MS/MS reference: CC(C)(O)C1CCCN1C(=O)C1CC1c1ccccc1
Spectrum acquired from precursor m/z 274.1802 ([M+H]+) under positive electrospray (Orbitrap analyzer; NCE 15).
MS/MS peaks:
m/z|Intensity
112.112|38.6
145.065|7.8
256.170|100.0
274.181|13.5
